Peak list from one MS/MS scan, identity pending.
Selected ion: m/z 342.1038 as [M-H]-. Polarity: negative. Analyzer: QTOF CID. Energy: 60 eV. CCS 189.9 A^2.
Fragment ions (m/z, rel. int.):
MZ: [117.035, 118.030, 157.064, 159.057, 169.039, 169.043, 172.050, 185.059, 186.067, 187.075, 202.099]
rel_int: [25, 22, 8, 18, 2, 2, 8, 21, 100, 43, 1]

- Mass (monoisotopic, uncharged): 343.1103
- Which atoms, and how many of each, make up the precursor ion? C16H16N5O2S-
- Provide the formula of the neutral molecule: C16H17N5O2S
- What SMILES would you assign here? N(Cc1nccs1)C(=O)Nc1cc(-c2cccc(OC)c2)nn1C
